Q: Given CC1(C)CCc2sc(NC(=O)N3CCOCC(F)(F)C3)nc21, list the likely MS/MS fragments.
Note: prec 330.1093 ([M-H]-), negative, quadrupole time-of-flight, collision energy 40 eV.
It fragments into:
tall (> 30 %) at m/z 78.035, 167.065 [C8H11N2S-], 310.104 [C14H17FN3O2S-].
medium (5–30 %) at m/z 66.035 [C4H4N-], 86.041 [C4H5FN-], 98.041 [C5H5FN-], 116.051, 140.054 [C7H10NS-].
CCS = 180.3
